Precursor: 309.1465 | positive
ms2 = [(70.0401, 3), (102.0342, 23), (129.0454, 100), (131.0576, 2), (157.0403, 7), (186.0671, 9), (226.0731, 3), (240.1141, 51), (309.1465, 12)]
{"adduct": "[M+H]+", "candidate_formulas": "C16H16N6O (+2.2 ppm), C13H22F2N2O2S (+7.2 ppm), C13H26ClN2O2P (-9.1 ppm); 37 CHNOPSFCl formulas within 10 ppm", "formula": "C16H16N6O", "fragments": "240.1141 C14H14N3O+, 186.0671 C10H8N3O+, 157.0403 C9H5N2O+, 129.0454 C8H5N2+", "smiles": "O=C(c1cnc2ccccc2n1)N1CCC(n2cncn2)CC1", "name": "2-[4-(1H-1,2,4-triazol-1-yl)piperidine-1-carbonyl]quinoxaline", "instrument": "Bruker timsTOF Pro 2", "collision_energy": "20/40/60 eV combined", "ccs": "170.6"}
